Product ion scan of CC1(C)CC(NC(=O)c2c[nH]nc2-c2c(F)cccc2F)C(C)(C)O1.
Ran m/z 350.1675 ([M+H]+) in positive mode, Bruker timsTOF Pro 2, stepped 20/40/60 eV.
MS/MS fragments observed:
strong (>30%): 207.0375 350.1684
medium (5-30%): 109.1014 126.1282 152.0319 180.0260 224.0635 276.0950 332.1577
weak (<5%): 151.0356 181.0581 206.0528
